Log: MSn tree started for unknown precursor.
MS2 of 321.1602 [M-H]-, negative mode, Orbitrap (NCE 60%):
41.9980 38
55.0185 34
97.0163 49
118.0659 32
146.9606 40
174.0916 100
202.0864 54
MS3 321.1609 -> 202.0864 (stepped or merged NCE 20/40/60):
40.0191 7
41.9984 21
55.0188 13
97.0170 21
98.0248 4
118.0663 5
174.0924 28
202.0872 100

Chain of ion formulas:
C20H21N2O2- -(C8H9N)-> C12H12NO2-
{"formula": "C20H22N2O2", "smiles": "Cc1ccc(N2CC(C(=O)NC(C)c3ccccc3)CC2=O)cc1"}
